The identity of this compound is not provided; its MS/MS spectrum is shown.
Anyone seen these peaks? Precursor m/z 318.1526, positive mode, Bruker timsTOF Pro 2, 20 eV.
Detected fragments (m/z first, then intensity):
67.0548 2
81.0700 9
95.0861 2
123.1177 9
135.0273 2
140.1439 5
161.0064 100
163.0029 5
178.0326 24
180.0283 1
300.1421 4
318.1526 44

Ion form [M+H]+; neutral M computed as 318.1526 - 1.0073 = 317.1453.
Mass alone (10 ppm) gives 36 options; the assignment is C18H23NO2S, error +1.2 ppm, RDBE 8.
Assign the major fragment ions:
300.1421 C18H22NOS+, loss of water (H2O)
178.0326 C9H8NOS+, loss of C9H16O
161.0064 C9H5OS+, loss of C9H19NO
140.1439 C9H18N+, loss of C9H6O2S
123.1177 C9H15+, loss of C9H9NO2S
81.0700 C6H9+, loss of C12H15NO2S
Fragment-to-structure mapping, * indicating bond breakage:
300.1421 *CCC(C)C1(CNC(=O)c2csc3ccccc23)CCC1
178.0326 *NC(=O)c1csc2ccccc12
161.0064 *C(=O)c1csc2ccccc12
140.1439 *CCC(C)C1(CN*)CCC1
The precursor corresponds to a C18H23NO2S species with structure CC(CCO)C1(CNC(=O)c2csc3ccccc23)CCC1.
